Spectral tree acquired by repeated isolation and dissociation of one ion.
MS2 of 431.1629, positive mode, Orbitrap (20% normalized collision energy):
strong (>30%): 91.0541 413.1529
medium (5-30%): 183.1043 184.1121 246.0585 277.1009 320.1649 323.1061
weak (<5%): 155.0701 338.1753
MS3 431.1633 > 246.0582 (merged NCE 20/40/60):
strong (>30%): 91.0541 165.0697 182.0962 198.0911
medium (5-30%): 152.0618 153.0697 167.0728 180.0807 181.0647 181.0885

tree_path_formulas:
C22H27N2O5S+ -(C9H15NO3)-> C13H12NO2S+
By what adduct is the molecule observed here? [M+H]+. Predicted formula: C22H26N2O5S. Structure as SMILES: CN(Cc1ccccc1)S(=O)(=O)c1ccc(NC(=O)C2CCCCC2C(=O)O)cc1.
